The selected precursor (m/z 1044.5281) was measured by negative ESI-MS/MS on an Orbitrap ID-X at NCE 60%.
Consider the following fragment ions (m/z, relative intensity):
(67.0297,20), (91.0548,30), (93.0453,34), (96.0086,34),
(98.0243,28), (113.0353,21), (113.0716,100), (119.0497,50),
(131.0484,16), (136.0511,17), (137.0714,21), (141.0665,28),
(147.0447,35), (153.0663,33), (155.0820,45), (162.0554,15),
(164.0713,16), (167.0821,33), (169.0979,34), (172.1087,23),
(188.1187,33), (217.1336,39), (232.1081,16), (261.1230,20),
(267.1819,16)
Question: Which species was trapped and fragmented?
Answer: [M-H]-
Question: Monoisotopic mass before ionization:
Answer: 1045.5345
Question: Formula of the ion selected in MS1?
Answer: C50H70N13O12-
Question: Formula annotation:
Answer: C50H71N13O12
Question: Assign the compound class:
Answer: Organic acids and derivatives > Carboxylic acids and derivatives > Amino acids, peptides, and analogues
Question: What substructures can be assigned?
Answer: carboxylic acid, amide, phenol, primary amine, guanidine, benzene ring, pyrrolidine
Question: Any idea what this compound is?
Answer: Angiotensin ii
Question: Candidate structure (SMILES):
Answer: CCC(C)C(NC(=O)C(Cc1ccc(O)cc1)NC(=O)C(NC(=O)C(CCCN=C(N)N)NC(=O)C(N)CC(=O)O)C(C)C)C(=O)NC(Cc1cnc[nH]1)C(=O)N1CCCC1C(=O)NC(Cc1ccccc1)C(=O)O
